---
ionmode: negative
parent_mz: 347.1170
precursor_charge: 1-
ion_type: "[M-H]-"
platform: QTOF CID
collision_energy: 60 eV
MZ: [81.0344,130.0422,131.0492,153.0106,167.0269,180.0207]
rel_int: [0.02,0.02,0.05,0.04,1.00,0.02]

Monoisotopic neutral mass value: 348.1241
Precursor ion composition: C18H20ClN2O3-
Peak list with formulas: 167.0269 C9H8ClO-, 153.0106 C8H6ClO-, 131.0492 C9H7O-
What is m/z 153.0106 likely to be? C8H6ClO-
Neutral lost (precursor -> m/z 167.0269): C9H12N2O2
Neutral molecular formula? C18H21ClN2O3
Rings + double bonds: 9
Candidate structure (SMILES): Cc1noc(C)c1C(C)(C)NC(=O)C1COc2ccc(Cl)cc2C1
